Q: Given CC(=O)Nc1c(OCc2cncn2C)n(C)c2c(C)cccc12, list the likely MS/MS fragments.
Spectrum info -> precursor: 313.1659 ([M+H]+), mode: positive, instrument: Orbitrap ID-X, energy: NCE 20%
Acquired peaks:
HIGH (over 30%): [96.0681 [C5H8N2+] / 254.1287 [C15H16N3O+] / 313.1656 [C17H21N4O2+]]
MID (5 to 30%): [95.0603 [C5H7N2+] / 97.0759 [C5H9N2+] / 218.1050 [C12H14N2O2+]]
LOW (up to 5%): [175.0867 [C10H11N2O+] / 271.1554 [C15H19N4O+]]
